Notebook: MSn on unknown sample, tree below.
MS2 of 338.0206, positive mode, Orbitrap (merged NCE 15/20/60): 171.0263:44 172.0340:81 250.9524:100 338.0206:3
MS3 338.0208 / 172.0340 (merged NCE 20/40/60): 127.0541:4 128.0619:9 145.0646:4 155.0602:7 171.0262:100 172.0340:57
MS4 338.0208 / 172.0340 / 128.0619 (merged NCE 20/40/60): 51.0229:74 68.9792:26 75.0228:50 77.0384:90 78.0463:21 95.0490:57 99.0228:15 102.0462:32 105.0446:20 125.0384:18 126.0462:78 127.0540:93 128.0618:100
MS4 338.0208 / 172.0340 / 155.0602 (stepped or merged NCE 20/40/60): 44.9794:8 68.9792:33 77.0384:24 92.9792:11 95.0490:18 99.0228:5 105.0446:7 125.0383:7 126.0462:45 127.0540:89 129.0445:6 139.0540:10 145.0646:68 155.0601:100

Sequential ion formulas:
C15H17BrNOS+, minus C4H9BrNO gives C11H8S+, minus CS gives C10H8+
1. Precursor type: [M+H]+
2. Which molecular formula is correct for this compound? C15H16BrNOS
3. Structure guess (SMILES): Brc1cc(-c2ccccc2)c(CN2CCOCC2)s1
